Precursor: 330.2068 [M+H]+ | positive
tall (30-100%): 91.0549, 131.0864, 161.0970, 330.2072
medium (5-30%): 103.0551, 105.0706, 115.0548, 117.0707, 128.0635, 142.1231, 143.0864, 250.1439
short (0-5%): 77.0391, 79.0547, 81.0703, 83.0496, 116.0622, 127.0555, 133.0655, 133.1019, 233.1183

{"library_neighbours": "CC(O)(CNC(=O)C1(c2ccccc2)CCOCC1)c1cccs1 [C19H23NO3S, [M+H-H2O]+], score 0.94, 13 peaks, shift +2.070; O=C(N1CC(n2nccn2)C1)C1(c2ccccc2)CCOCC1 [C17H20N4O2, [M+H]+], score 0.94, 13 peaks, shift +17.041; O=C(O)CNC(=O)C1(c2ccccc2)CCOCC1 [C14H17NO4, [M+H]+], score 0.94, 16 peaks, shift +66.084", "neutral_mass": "329.1991", "formula": "C20H27NO3", "fragments": "161.0970 C11H13O+; 143.0864 C11H11+; 131.0864 C10H11+; 128.0635 C10H8+; 117.0707 C9H9+; 105.0706 C8H9+; 103.0551 C8H7+; 91.0549 C7H7+", "rdbe": "8", "smiles": "O=C(N1CCOC2(CCCC2)C1)C1(c2ccccc2)CCOCC1", "instrument": "Bruker timsTOF Pro 2", "collision_energy": "stepped 20/40/60 eV", "ccs": "173.5"}
